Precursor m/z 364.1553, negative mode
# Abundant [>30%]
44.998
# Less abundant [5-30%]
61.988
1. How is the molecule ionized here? [M+HCOO]-
2. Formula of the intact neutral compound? C21H21NO2
3. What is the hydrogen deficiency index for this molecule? 12
4. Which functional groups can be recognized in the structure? amide; benzene ring
5. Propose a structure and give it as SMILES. CCCNC(=O)c1cccc(COc2ccc3ccccc3c2)c1
6. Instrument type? Orbitrap ID-X
7. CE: stepped or merged NCE 15/20/60
